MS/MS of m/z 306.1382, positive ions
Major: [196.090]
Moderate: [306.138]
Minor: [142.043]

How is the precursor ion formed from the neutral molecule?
[M+H]+
Formula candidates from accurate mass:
C14H19N5OS (-0.4 ppm), C14H25ClNO2P (-0.7 ppm), C9H22F2N3O4P (-2.2 ppm), C10H22ClF2N3O3 (-2.8 ppm), C11H17F2N5O3 (+3.2 ppm); 15 CHNOPSFCl formulas within 5 ppm
From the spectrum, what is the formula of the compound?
C14H19N5OS
Deduced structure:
Cc1cnc(OCC2CCCN(c3nc(C)ns3)C2)nc1
Which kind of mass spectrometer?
Orbitrap ID-X
Energy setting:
NCE 20%
